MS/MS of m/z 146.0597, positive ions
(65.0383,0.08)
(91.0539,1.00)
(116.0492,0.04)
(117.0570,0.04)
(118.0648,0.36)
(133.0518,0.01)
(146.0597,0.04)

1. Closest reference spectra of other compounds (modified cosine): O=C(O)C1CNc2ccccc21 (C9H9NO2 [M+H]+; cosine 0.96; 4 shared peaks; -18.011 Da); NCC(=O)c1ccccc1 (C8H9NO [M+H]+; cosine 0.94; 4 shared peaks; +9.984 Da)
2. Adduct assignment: [M+H-H2O]+
3. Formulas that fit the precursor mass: C9H9NO2 (-2.1 ppm), C4H10ClN5 (+3.2 ppm)
4. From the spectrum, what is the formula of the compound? C9H9NO2
5. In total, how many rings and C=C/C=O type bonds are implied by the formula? 6
6. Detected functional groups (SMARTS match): carboxylic acid, aniline nitrogen, benzene ring
7. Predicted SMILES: c12c(cccc1C(=O)O)CCN2
8. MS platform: Orbitrap ID-X
9. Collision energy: NCE 45%
